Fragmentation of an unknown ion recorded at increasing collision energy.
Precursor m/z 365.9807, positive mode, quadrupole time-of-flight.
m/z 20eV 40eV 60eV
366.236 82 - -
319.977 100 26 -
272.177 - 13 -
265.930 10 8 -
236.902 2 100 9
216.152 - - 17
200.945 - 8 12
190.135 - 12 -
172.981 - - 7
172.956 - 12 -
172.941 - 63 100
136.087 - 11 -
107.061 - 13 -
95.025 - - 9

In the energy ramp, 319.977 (C11H12BrFNO2S+) starts as the base peak and 172.941 (C6H3BrF+) ends as it.
- Which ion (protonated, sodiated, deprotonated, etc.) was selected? [M+H]+
- Formula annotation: C12H13BrFNO4S
- Suggested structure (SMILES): C1CCC(C(=O)O)CN1S(=O)(=O)c1ccc(Br)c(F)c1
